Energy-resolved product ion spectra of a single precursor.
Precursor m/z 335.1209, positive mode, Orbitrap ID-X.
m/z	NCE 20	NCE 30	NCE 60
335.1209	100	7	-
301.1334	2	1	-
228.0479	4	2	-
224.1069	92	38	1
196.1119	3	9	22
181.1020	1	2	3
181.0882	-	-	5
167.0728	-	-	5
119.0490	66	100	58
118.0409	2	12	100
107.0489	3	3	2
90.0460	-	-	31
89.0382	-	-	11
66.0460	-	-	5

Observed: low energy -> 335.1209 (C20H19N2OS+) base peak; high energy -> 118.0409 (C8H6O+) base peak.
{"adduct": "[M+H]+", "fragments": "224.1069 C15H14NO+; 196.1119 C14H14N+; 119.0490 C8H7O+; 118.0409 C8H6O+; 90.0460 C7H6+; 89.0382 C7H5+", "formula": "C20H18N2OS", "smiles": "Cc1ccc(NC(=O)c2ccc(CSc3ccccn3)cc2)cc1"}
